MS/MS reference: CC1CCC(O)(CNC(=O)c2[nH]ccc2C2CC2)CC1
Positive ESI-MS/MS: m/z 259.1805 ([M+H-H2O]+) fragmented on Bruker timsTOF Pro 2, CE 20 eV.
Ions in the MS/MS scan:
81.0693 : 30 "C6H9+"; 106.0659 : 472 "C7H8N+"; 108.0808 : 27 "C7H10N+"; 109.1022 : 136 "C8H13+"; 126.1290 : 264 "C8H16N+"; 134.0611 : 1000 "C8H8NO+"; 136.0757 : 20 "C8H10NO+"; 151.0873 : 152 "C8H11N2O+"; 163.0880 : 293 "C9H11N2O+"; 216.1744 : 60; 259.1807 : 765 "C16H23N2O+"
